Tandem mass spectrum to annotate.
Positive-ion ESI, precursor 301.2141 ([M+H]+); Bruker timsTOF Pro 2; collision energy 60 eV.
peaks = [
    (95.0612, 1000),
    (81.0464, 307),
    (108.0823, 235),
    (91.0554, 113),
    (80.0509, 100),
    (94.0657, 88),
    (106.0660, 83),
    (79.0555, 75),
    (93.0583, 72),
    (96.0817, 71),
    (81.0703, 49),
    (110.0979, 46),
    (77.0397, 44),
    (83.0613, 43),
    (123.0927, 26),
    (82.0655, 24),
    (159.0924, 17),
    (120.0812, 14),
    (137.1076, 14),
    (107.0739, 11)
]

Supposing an [M+H]+ ion, M works out to 301.2141 - 1.0073 = 300.2068 Da.
For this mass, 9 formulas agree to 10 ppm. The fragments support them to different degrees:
C13H25FN6O -1.9 ppm, 99%
C16H24N6 +1.9 ppm, 100%
C13H28N6S -9.3 ppm, 99%
Equal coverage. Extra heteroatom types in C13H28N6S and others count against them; C16H24N6 stands (+1.9 ppm, RDBE 8).
Product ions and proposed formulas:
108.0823 C7H10N+, loss of C9H15N5
106.0660 C7H8N+, loss of C9H17N5
95.0612 C5H7N2+, loss of C11H18N4
94.0657 C6H8N+, loss of C10H17N5
93.0583 C6H7N+, loss of C10H18N5
91.0554 C7H7+, loss of C9H18N6
81.0464 C4H5N2+, loss of C12H20N4
80.0509 C5H6N+, loss of C11H19N5
79.0555 C6H7+, loss of C10H18N6
So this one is N-[(1-methyl-1H-imidazol-2-yl)methyl]-N-[(1H-pyrazol-3-yl)methyl]-6-azaspiro[2.5]octan-1-amine, C16H24N6, with SMILES Cn1ccnc1CN(Cc1cc[nH]n1)C1CC12CCNCC2.
